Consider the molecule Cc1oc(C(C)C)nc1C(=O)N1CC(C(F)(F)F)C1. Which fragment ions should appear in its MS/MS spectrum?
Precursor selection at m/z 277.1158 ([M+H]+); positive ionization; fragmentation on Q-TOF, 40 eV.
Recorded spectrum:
68.0132 (11), 69.0333 (2), 82.0652 (75), 85.0286 (3), 96.0809 (9), 110.0239 (34), 110.0605 (25), 124.0762 (36), 152.0711 (100)
